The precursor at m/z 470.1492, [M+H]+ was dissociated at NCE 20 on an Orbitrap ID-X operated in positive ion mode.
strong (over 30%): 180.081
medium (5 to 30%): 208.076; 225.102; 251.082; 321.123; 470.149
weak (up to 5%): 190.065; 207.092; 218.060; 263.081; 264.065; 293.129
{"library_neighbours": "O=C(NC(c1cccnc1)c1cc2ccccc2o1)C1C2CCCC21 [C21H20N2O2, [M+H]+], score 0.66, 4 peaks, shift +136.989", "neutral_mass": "469.1425", "formula": "C22H20F5N3O3", "fragments": "321.123 C19H17N2O3+, 251.082 C15H11N2O2+, 225.102 C14H13N2O+, 208.076 C14H10NO+, 180.081 C13H10N+", "smiles": "FC(F)(F)C(F)(F)CNC(=O)C(C)(C)C(=O)NC1C(=O)Nc2ccccc2-c2ccccc21"}
